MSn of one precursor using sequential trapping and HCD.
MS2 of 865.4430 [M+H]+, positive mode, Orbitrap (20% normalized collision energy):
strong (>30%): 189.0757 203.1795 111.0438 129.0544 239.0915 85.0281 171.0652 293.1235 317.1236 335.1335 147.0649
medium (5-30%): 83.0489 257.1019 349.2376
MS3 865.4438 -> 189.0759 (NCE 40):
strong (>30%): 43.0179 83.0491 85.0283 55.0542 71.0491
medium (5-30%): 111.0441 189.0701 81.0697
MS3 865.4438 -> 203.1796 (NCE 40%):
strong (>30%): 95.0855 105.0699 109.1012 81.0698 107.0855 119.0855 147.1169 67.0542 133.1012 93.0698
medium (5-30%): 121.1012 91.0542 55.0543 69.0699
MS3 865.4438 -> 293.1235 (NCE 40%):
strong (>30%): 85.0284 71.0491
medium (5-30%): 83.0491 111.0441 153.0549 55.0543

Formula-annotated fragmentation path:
C41H69O19+ -(C33H56O14)-> C8H13O5+
C41H69O19+ -(C26H46O19)-> C15H23+
C41H69O19+ -(C29H48O11)-> C12H21O8+
Formula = C41H68O19
Smiles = C=CC(C)(O)CCC=C(C)CCC=C(C)COC1OC(C)C(OC2OC(C)C(OC3OC(C)C(OC4OC(C)C(OC(C)=O)C(O)C4O)C(O)C3O)C(O)C2O)C(O)C1O
